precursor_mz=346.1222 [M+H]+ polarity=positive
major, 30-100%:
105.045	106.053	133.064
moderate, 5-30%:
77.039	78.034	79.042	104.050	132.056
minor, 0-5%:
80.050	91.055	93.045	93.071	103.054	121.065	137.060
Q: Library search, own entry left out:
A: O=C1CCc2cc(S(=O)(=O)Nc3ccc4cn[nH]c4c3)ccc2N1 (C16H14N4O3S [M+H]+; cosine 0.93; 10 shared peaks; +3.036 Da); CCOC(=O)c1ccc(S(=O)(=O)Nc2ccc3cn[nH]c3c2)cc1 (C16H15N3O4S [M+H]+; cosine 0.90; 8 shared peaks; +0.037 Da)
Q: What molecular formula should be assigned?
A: C17H19N3O3S
Q: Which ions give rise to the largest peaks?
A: 133.064 C9H9O+; 132.056 C7H6N3+; 121.065 C8H9O+; 91.055 C7H7+; 77.039 C6H5+
Q: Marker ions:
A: 77.039 = phenyl
Q: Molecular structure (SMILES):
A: CCOc1cc(C)c(S(=O)(=O)Nc2ccc3cn[nH]c3c2)cc1C
Q: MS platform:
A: Bruker timsTOF Pro 2
Q: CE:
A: 60 eV
Q: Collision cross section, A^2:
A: 191.8
